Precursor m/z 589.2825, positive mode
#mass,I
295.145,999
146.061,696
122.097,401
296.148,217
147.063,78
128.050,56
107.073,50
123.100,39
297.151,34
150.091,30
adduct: [2M+H]+
formula: C18H18N2O2
fragments: 295.145 C18H19N2O2+, 146.061 C9H8NO+, 128.050 C9H6N+, 122.097 C8H12N+, 107.073 C7H9N+
smiles: Cc1ccc(N(C)C(=O)C2CC(=O)Nc3ccccc32)cc1
name: N-methyl-N-(4-methylphenyl)-2-oxo-1,2,3,4-tetrahydroquinoline-4-carboxamide
instrument: Bruker timsTOF Pro 2
collision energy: stepped 20/40/60 eV
ccs: 242.8
